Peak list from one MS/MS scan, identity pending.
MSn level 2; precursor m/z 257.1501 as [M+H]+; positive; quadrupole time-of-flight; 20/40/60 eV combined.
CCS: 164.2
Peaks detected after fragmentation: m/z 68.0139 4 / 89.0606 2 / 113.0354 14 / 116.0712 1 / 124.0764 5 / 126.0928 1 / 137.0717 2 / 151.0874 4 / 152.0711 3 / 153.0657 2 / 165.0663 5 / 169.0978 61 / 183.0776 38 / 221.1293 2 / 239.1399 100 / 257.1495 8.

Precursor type [M+H]+; M(neutral) = 257.1501 - 1.0073 = 256.1428 Da.
Entry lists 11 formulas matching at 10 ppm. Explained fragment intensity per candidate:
C12H20N2O4 +2.0 ppm, 97%
C10H22F2N2OS +2.9 ppm, 57%
C7H21ClN6O2 +5.4 ppm, 86%
Taking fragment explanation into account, C12H20N2O4 ranks highest (+2.0 ppm; RDBE 4).
Fragment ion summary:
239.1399 C12H19N2O3+, loss of water (H2O)
183.0776 C8H11N2O3+, loss of C4H10O
169.0978 C8H13N2O2+, loss of C4H8O2
165.0663 C8H9N2O2+, loss of C4H12O2
152.0711 C8H10NO2+, loss of C4H11NO2
151.0874 C8H11N2O+, loss of C4H10O3
124.0764 C7H10NO+, loss of C5H11NO3
113.0354 C4H5N2O2+, loss of C8H16O2
68.0139 C3H2NO+, loss of C9H19NO3
The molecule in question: 3-(butan-2-yl)-N-(1,3-dihydroxy-2-methylpropan-2-yl)-1,2-oxazole-5-carboxamide (C12H20N2O4), SMILES CCC(C)c1cc(C(=O)NC(C)(CO)CO)on1.
